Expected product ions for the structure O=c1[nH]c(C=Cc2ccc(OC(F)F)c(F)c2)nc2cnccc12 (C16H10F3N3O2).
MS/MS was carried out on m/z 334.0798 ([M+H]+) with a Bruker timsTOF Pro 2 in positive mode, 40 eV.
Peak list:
idx m/e Relative
1 78.0347 3
2 146.0386 8
3 211.0672 6
4 218.0721 5
5 238.0785 14
6 239.0693 6
7 246.0668 34
8 254.0734 6
9 264.0572 17
10 266.0730 100
11 267.0800 53
12 282.0683 33
13 284.0834 27
14 291.0748 3
15 294.0679 6
16 334.0805 21
CCS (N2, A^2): 182.2
